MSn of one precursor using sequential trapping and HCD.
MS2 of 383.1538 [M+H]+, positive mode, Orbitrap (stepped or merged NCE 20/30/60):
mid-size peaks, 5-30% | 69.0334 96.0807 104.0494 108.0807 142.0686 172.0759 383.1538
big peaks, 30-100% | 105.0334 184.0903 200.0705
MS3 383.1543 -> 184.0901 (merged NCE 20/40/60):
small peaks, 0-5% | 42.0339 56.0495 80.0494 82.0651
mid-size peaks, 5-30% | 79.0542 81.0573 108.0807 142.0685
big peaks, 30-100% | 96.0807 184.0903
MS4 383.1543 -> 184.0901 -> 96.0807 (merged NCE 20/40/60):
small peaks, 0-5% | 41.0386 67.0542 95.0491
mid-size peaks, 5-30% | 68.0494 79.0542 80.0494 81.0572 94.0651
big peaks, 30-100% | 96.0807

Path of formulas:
C20H23N4O2S+ -(C12H9NO2)-> C8H14N3S+
Molecular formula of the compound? C20H22N4O2S. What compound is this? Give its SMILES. Cc1oc(-c2ccccc2)nc1CC(=O)Nc1ncc(C2CCNCC2)s1.
